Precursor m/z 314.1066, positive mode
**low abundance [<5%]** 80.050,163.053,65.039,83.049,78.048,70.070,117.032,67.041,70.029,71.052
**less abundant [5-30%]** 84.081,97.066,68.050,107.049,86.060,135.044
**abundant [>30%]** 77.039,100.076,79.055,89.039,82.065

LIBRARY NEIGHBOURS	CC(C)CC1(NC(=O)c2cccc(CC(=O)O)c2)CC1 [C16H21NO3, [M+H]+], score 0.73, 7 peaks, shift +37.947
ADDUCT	[M+H]+
FORMULA	C14H19NO5S
SMILES	COC1CCN(S(=O)(=O)c2ccc(CC(=O)O)cc2)CC1
INSTRUMENT	Bruker timsTOF Pro 2
COLLISION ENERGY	60 eV
CCS	170.0
